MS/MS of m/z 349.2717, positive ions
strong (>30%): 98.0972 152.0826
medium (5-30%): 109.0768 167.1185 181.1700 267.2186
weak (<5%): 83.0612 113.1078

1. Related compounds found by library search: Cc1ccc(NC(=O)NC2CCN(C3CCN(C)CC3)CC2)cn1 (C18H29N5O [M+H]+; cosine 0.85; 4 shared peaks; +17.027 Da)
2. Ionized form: [M+H]+
3. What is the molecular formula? C18H32N6O
4. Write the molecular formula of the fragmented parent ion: C18H33N6O+
5. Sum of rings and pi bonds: 6
6. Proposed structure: Cc1cnn(CCNC(=O)N2CCC(CN3CCN(C)CC3)CC2)c1
7. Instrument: Bruker timsTOF Pro 2
8. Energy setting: 40 eV
9. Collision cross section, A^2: 179.6
